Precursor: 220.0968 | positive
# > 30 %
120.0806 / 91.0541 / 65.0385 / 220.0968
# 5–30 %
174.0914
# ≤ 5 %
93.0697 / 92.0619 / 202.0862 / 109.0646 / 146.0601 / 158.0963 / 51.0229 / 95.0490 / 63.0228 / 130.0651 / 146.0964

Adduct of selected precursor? [M+H]+. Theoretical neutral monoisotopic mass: 219.0895. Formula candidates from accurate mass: C12H13NO3 (-0.1 ppm), C7H14ClN5O (+3.8 ppm), C6H14N5O2P (+4.6 ppm); 4 CHNOPSFCl formulas within 5 ppm. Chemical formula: C12H13NO3. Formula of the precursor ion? C12H14NO3+. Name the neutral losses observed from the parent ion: CH2O2 (formic acid (or H2O + CO)) to 174.0914. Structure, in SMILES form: Cc1ccccc1N1CC(C(=O)O)CC1=O. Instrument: Orbitrap ID-X, MSn scans merged into one pseudo-MS2. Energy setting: NCE 20/30/40/60 merged.
